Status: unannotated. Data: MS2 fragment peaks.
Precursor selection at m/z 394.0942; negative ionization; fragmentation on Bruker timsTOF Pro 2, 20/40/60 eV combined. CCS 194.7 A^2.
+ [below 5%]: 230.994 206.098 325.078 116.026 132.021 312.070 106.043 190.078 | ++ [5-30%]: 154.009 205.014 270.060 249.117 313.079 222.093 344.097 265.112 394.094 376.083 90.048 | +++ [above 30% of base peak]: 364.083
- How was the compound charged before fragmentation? [M-H]-
- Calculate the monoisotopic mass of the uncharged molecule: 395.1003
- Precursor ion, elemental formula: C19H18F2NO4S-
- Which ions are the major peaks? 376.083 C19H16F2NO3S-, 364.083 C18H16F2NO3S-, 344.097 C18H18NO4S-, 270.060 C12H13FNO3S-, 205.014 C8H7F2O2S-
- Determine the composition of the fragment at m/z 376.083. C19H16F2NO3S-
- Losses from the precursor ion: H2O (water) to 376.083; CH2O (formaldehyde) to 364.083
- Empirical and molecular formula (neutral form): C19H19F2NO4S
- Double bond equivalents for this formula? 10
- Structural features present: amide, alcohol, benzene ring
- Substance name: 2-(4-difluoromethanesulfonylphenyl)-1-[1-(hydroxymethyl)-1,2,3,4-tetrahydroisoquinolin-2-yl]ethan-1-one
- SMILES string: O=C(Cc1ccc(S(=O)(=O)C(F)F)cc1)N1CCc2ccccc2C1CO
